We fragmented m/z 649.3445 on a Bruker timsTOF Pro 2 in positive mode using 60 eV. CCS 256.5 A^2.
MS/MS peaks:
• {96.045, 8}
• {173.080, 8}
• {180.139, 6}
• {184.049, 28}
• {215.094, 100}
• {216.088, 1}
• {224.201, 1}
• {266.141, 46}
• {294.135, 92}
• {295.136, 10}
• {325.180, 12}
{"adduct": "[2M+H]+", "neutral_mass": "324.1699", "fragments": "294.135 C16H16N5O+, 266.141 C15H16N5+, 215.094 C11H11N4O+", "formula": "C17H20N6O", "smiles": "c1(C2C(Nc3ccc(C#N)cn3)CC(=O)N2C)c(C)nn(C)c1C"}
